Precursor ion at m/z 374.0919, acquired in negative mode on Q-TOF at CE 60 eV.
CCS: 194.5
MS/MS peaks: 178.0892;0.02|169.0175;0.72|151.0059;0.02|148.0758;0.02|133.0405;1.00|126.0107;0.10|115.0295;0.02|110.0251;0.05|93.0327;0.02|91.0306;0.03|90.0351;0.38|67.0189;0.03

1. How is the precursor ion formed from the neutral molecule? [M-H]-
2. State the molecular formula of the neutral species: C18H18ClN3O4
3. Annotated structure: NC(=O)c1ccc(NC(=O)C2CCN(C(=O)c3ccoc3)CC2)cc1Cl
